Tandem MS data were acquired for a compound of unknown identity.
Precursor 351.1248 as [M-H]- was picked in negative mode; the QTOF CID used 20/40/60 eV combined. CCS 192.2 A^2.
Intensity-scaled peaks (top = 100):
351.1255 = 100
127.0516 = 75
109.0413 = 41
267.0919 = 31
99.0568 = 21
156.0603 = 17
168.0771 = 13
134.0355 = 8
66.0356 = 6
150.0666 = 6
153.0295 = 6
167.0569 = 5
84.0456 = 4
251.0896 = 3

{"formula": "C14H20N6O3S", "groups": "alcohol, urea, pyrrolidine", "name": "(2R,4R)-N-(5-butyl-1,3,4-thiadiazol-2-yl)-4-hydroxy-2-(3-methyl-1,2,4-oxadiazol-5-yl)pyrrolidine-1-carboxamide", "smiles": "CCCCc1nnc(NC(=O)N2CC(O)CC2c2nc(C)no2)s1"}
